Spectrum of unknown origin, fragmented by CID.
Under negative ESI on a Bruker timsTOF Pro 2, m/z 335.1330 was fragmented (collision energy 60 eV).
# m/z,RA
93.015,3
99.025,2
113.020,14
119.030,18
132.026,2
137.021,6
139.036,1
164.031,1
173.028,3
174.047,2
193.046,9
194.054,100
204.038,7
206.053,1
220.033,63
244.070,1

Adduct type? [M-H]-. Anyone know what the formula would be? C16H18F2N4O2. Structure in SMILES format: COC1CC(C(=O)Nc2cc(-c3cccc(F)c3F)n[nH]2)N(C)C1.
